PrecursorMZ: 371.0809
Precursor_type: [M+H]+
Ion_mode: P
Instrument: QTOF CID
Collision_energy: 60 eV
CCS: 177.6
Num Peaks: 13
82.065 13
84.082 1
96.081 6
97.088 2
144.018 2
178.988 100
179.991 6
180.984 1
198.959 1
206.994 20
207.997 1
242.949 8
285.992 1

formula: C14H18ClF3N2O2S
name: ({1-[2-chloro-4-(trifluoromethyl)benzenesulfonyl]piperidin-3-yl}methyl)(methyl)amine
smiles: CNCC1CCCN(S(=O)(=O)c2ccc(C(F)(F)F)cc2Cl)C1
